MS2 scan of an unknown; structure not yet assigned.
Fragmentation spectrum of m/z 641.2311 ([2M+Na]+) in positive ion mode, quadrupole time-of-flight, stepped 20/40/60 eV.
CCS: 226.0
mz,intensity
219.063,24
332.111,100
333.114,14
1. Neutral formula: C15H19NO6
2. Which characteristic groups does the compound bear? carboxylic acid; amide; methoxy; benzene ring; morpholine
3. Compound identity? 4-[3-(2-methoxyphenoxy)propanoyl]morpholine-3-carboxylic acid
4. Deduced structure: COc1ccccc1OCCC(=O)N1CCOCC1C(=O)O
